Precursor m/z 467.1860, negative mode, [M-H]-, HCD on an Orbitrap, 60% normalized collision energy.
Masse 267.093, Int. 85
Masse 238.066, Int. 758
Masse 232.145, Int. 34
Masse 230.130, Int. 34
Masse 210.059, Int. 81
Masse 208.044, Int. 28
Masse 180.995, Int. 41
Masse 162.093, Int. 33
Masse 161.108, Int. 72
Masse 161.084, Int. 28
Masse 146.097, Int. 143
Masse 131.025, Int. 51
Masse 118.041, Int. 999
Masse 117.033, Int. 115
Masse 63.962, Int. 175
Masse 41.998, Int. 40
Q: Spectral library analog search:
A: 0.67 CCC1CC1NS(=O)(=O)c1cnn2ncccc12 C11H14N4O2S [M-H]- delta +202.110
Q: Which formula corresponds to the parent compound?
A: C23H28N6O3S
Q: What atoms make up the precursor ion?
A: C23H27N6O3S-
Q: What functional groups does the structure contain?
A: amide; sulfonamide; benzene ring; indole
Q: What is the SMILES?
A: CCC(C)n1nnc2cc(S(=O)(=O)N(C)CC(=O)NCCc3c[nH]c4ccccc34)ccc21
